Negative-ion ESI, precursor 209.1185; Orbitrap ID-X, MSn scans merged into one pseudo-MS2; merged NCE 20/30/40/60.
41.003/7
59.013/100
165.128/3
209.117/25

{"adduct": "[M-H]-", "neutral_mass": "210.1256", "formula": "C12H18O3", "precursor_ion": "C12H17O3-", "fragments": "59.013 C2H3O2-, 41.003 C2HO-", "diagnostic_ions": "59.013 = acetate or sugar cross-ring ion", "np_class": "Fatty acids > Octadecanoids > Jasmonic acids", "smiles": "CCC=CCC1C(=O)CCC1CC(=O)O", "name": "Jasmonic acid"}
